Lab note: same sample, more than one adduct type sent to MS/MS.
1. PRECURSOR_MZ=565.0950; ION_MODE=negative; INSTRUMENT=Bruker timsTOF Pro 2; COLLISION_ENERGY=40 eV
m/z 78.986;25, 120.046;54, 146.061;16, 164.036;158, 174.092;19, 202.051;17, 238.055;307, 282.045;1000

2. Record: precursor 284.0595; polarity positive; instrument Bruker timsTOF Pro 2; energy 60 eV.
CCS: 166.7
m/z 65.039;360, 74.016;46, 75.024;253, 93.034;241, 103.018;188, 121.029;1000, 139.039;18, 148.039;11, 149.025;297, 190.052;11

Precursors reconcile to 283.0511 from 565.0950 as [2M-H]-; 283.0522 from 284.0595 as [M+H]+.
formula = C12H13NO5S
fragments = from the [2M-H]- precursor, 282.045 C12H12NO5S-; 238.055 C11H12NO3S-; 164.036 C8H6NO3-; 120.046 C7H6NO-
smiles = O=C(O)c1cccc(C(=O)NC2CCS(=O)(=O)C2)c1
